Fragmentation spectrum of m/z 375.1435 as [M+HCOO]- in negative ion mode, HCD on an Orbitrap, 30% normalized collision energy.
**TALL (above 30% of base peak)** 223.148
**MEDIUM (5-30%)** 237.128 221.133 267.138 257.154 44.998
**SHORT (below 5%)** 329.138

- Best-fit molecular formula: C19H22O5
- Biosynthetic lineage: Terpenoids > Diterpenoids > Gibberellins
- Molecular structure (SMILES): C=C1CC23CC1CCC2C1=CC2OC(=O)C(C)(C2O)C1C3C(=O)O
- Chemical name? 13-Deoxy-Isogibberellic acid
